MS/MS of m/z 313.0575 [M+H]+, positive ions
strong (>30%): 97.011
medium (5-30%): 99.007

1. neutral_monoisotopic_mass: 312.0499
2. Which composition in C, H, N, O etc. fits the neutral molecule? C14H14ClFN2OS
3. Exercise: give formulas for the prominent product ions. 97.011 C5H5S+
4. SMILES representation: CN(CC(=O)Nc1ccc(F)cc1Cl)Cc1cccs1
5. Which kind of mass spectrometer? Bruker timsTOF Pro 2
6. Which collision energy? stepped 20/40/60 eV
7. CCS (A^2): 170.0
